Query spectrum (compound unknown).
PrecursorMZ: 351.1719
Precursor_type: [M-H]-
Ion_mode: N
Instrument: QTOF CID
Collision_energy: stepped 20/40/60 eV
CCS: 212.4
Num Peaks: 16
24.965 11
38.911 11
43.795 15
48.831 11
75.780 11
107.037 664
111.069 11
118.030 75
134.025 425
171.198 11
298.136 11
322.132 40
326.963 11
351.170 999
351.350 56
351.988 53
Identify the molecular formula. C21H24N2O3. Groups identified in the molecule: amide, benzene ring. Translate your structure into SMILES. c1cc(C2CCC2)ccc1C(=O)NCC(=O)Nc1ccc(OCC)cc1. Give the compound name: 2-[(4-cyclobutylphenyl)formamido]-N-(4-ethoxyphenyl)acetamide.
